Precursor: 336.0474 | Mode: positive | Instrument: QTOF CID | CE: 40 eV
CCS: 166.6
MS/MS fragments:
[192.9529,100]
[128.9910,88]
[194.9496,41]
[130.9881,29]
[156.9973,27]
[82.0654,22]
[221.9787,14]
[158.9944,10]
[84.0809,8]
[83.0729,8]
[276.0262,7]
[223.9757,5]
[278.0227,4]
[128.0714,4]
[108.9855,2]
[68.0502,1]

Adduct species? [M+H]+. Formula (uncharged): C13H15ClFNO4S. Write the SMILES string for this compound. O=C(OC)C1CCN(S(=O)(=O)c2ccc(F)c(Cl)c2)CC1. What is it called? methyl 1-(3-chloro-4-fluorobenzenesulfonyl)piperidine-4-carboxylate.
